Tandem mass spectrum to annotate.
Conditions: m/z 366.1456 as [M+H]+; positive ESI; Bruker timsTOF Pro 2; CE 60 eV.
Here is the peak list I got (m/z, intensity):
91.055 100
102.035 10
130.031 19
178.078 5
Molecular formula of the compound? C20H19N3O4. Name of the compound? (2S)-3-[(3-benzyl-4-oxo-3,4-dihydrophthalazin-1-yl)formamido]-2-methylpropanoic acid. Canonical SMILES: N(CC(C)C(=O)O)C(=O)c1nn(Cc2ccccc2)c(=O)c2ccccc12.
